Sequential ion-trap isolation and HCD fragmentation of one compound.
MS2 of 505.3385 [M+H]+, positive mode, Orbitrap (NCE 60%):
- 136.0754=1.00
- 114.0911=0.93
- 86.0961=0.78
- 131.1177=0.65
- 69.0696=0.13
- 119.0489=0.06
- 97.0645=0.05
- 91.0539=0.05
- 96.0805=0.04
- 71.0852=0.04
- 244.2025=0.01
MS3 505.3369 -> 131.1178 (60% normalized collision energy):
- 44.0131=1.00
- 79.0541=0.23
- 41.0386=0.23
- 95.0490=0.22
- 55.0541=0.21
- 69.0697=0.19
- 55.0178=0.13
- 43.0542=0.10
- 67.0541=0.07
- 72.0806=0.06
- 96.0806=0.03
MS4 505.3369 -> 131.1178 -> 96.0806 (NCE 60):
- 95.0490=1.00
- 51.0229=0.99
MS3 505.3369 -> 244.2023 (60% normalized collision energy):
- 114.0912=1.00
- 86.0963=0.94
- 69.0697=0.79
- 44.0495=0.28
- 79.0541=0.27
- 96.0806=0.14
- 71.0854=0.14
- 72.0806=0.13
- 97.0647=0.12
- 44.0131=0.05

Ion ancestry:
C27H45N4O5+ -(C21H30N2O4)-> C6H15N2O+ -(H5NO)-> C6H10N+
C27H45N4O5+ -(C15H19NO3)-> C12H26N3O2+
- Proposed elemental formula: C27H44N4O5
- Give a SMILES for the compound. CCCCCC(=O)NC(Cc1ccc(O)cc1)C(=O)NC(C(=O)NCCCCCC(N)=O)C(C)CC
- Putative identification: dihexa
